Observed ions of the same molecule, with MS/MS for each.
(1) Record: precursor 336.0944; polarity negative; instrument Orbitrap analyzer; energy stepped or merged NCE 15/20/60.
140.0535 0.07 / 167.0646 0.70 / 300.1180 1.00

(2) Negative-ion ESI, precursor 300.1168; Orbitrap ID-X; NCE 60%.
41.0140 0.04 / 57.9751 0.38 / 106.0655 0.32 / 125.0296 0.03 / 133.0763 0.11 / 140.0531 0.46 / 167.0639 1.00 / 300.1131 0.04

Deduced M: 301.1250 from 336.0944 as [M+Cl]-, 301.1241 from 300.1168 as [M-H]-.
From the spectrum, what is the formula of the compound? C16H19N3OS. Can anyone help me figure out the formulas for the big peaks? from the [M+Cl]- precursor, 300.1180 C16H18N3OS-; 167.0646 C8H11N2S-; 140.0535 C7H10NS-. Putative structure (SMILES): Cc1ccc(NC(=O)Nc2nc3c(s2)CC(C)CC3)cc1.
